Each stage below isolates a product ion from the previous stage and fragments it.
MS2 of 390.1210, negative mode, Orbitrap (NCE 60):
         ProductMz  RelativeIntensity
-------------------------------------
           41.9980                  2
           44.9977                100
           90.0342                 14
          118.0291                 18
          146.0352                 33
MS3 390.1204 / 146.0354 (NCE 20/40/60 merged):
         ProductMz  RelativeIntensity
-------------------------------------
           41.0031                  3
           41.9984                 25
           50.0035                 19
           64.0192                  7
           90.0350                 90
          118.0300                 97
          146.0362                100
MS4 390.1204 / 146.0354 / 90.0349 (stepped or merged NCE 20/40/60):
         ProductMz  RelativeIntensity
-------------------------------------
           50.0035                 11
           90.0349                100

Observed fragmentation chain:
C20H16N5O4-, minus C13H12N2O3 gives C7H4N3O-, minus CN2O gives C6H4N-
- How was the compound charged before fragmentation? [M+HCOO]-
- What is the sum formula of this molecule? C19H15N5O2
- Structural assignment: O=C(NCCn1nnc2ccccc2c1=O)c1ccc2ncccc2c1
